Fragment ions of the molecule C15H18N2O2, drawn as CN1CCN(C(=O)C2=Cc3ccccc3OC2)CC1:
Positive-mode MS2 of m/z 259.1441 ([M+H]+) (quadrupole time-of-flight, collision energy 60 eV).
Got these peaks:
{"x": [115.0546, 77.0388, 131.0496, 103.0545, 89.0389, 102.0467, 105.0337], "intensity": [100, 92, 62, 40, 33, 10, 9], "label": ["C9H7+", "C6H5+", "C9H7O+", "C8H7+", "C7H5+", "C8H6+", "C7H5O+"]}
